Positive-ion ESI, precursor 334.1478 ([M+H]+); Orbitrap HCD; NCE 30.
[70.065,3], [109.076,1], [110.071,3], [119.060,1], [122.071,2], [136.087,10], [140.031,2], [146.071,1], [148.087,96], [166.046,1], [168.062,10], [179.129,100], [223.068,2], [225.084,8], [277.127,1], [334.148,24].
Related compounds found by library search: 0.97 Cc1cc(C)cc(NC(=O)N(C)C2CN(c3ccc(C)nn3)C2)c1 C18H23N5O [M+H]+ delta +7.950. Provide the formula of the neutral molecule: C16H17F2N5O. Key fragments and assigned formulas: 225.084 C11H11F2N2O+; 179.129 C9H15N4+; 148.087 C8H10N3+; 136.087 C7H10N3+; 110.071 C5H8N3+. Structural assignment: Cc1ccc(N2CC(N(C)C(=O)Nc3c(F)cccc3F)C2)nn1.
